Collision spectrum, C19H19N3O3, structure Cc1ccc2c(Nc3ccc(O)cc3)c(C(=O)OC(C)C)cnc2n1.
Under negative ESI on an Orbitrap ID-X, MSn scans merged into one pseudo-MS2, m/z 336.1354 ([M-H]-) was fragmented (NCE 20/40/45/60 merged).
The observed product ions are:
Abundant (30-100%): [247.0750	248.0828 [C15H10N3O-]	250.0984 [C15H12N3O-]	336.1345 [C19H18N3O3-]]
Less abundant (5-30%): [219.0801 [C14H9N3-]	220.0879 [C14H10N3-]	249.0907	275.0699	276.0777 [C16H10N3O2-]]
Low abundance (0-5%): [158.0724 [C9H8N3-]	293.0798 [C16H11N3O3-]]
